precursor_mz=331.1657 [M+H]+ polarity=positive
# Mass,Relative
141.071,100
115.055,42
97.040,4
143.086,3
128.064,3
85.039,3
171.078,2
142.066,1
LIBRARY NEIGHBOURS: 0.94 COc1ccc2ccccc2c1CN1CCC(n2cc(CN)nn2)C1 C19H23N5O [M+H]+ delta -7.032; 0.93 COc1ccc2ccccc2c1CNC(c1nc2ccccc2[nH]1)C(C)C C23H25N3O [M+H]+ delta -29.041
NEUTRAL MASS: 330.1580
FORMULA: C18H22N2O4
PRECURSOR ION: C18H23N2O4+
FRAGMENTS: 143.086 C11H11+; 141.071 C11H9+; 115.055 C9H7+; 97.040 C4H5N2O+
GROUPS: methoxy, urea, benzene ring
SMILES: c1cc2ccccc2c(CNC(=O)NCC2OCCCO2)c1OC
INSTRUMENT: Bruker timsTOF Pro 2
COLLISION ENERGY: 60 eV
CCS: 172.2
